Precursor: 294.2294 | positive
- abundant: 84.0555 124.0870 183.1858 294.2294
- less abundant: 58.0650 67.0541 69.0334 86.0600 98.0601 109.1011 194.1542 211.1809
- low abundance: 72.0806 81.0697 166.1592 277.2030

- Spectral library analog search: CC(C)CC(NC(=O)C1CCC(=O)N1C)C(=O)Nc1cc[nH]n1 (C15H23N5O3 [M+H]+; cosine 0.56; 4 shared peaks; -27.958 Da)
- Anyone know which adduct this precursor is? [M+H]+
- Suggest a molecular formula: C15H27N5O
- Label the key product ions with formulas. 211.1809 C12H23N2O+; 194.1542 C12H20NO+; 183.1858 C11H23N2+; 124.0870 C6H10N3+; 84.0555 C3H6N3+; 69.0334 C4H5O+; 67.0541 C5H7+; 58.0650 C3H8N+
- Contained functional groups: amide, primary amine, pyrazole
- Output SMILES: CC(C)(C(=O)NCC1CCC(CN)CC1)n1ccc(N)n1
- Which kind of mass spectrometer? Orbitrap ID-X, MSn scans merged into one pseudo-MS2
- CE: NCE 20/30/40/60 merged
